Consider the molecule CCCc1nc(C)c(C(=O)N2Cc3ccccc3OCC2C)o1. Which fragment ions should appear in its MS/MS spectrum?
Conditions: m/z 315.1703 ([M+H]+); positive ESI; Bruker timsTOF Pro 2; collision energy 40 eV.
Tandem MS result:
84.046[70%] C4H6NO+, 91.055[21%] C7H7+, 96.082[50%] C6H10N+, 107.050[52%] C7H7O+, 124.077[98%] C7H10NO+,
126.092[55%] C7H12NO+, 147.081[27%] C10H11O+, 152.072[76%] C8H10NO2+, 162.092[62%] C10H12NO+, 209.130[77%] C11H17N2O2+,
217.135[23%], 315.171[100%] C18H23N2O3+
Ion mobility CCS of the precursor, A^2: 174.4
